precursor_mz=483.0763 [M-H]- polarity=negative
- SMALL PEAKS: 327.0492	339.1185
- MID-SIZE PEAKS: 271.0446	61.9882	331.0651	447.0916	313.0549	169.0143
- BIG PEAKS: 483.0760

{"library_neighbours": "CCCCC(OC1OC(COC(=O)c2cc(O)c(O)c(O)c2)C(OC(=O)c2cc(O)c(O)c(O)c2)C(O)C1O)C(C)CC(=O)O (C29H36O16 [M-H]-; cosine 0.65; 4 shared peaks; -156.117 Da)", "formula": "C20H20O14", "diagnostic_ions": "169.0143 = gallate", "class": "Phenylpropanoids and polyketides > Tannins", "np_class": "Shikimates and Phenylpropanoids > Phenolic acids (C6-C1)", "smiles": "O=C(OCC1OC(OC(=O)c2cc(O)c(O)c(O)c2)C(O)C(O)C1O)c1cc(O)c(O)c(O)c1", "instrument": "Orbitrap ID-X", "collision_energy": "NCE 20%"}
